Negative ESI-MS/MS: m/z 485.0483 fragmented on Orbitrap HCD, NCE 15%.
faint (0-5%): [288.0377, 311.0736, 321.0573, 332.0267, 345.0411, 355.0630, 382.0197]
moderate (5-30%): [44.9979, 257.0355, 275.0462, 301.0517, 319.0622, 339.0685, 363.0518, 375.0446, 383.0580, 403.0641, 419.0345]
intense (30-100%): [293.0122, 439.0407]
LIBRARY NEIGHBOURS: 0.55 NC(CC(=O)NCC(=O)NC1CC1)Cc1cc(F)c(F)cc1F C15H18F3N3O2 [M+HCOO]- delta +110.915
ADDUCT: [M+HCOO]-
FORMULA: C18H12ClF3N4O4
CLASS: Quinolines and derivatives / Quinoline carboxylic acids
SMILES: Nc1nc(-n2cc(C(=O)O)c(=O)c3cc(F)c(N4CC(O)C4)c(Cl)c32)c(F)cc1F
NAME: Delafloxacin
